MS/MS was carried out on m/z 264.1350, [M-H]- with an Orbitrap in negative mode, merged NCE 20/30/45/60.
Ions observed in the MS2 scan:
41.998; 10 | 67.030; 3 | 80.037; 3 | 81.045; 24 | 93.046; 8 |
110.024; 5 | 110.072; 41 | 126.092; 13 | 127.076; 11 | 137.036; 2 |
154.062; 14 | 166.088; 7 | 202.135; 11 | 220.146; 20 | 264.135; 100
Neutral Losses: CO2 (carbon dioxide) to 220.146
Formula: C13H19N3O3
Smiles: CC1(C)CC(C(=O)NC(Cc2cnc[nH]2)C(=O)O)C1
